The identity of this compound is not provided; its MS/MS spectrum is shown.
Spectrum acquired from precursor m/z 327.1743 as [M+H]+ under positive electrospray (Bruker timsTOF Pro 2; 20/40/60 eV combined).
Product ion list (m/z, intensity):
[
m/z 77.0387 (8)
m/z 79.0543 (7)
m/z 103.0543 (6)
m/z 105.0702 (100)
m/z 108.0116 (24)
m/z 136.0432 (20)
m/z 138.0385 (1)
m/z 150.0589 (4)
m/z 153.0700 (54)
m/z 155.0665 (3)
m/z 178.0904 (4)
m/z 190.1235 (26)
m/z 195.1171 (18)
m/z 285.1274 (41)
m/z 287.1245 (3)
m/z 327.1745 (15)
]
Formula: C16H26N2O3S
Groups: amide; sulfonamide; benzene ring
Smiles: C(C(=O)NCCCN(C(C)C)S(C)(=O)=O)c1ccccc1C
